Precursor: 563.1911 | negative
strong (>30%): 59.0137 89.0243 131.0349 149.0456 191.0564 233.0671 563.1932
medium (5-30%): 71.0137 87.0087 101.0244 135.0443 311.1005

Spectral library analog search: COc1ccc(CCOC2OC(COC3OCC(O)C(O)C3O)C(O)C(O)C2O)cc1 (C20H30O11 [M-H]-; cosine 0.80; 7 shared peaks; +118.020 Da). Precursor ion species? [M+Cl]-. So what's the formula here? C25H36O12. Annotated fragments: 233.0671 C9H13O7-; 191.0564 C7H11O6-; 149.0456 C5H9O5-; 131.0349 C5H7O4-; 101.0244 C4H5O3-; 89.0243 C3H5O3-; 71.0137 C3H3O2-; 59.0137 C2H3O2-. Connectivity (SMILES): OCC=CC#CC#CC=CCCC(CCO)OC1OC(CO)C(O)C(O)C1OC1OCC(O)C(O)C1O. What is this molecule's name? Coreoside b. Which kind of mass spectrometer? Orbitrap ID-X, MSn scans merged into one pseudo-MS2. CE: merged NCE 20/30/40/60.
